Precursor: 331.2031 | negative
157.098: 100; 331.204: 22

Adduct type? [M-H]-. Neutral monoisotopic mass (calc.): 332.2100. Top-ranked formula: C19H28N2O3. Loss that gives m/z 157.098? C12H14O. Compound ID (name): 2-({1-[2-(4-butylphenyl)acetyl]-3-methylpyrrolidin-3-yl}amino)acetic acid. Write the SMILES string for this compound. CCCCc1ccc(CC(=O)N2CCC(C)(NCC(=O)O)C2)cc1. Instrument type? Bruker timsTOF Pro 2. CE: 20/40/60 eV combined. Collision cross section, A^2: 184.8.
